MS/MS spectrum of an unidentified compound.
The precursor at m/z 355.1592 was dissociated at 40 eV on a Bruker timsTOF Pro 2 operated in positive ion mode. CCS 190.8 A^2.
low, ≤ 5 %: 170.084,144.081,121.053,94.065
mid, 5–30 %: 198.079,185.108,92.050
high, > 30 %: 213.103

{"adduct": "[M+H]+", "formula": "C19H22N4OS", "smiles": "Cc1nc(CNC(=O)c2cc(C)n(Cc3ccccn3)c2C)sc1C"}
